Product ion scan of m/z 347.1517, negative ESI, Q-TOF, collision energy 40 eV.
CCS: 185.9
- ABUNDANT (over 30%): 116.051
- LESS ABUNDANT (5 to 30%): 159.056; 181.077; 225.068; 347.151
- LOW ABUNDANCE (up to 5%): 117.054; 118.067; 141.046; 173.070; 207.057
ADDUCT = [M-H]-
FORMULA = C20H20N4O2
SMILES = CN1C(=O)CC(CNC(=O)c2cc3ccccc3[nH]2)C1c1ccncc1
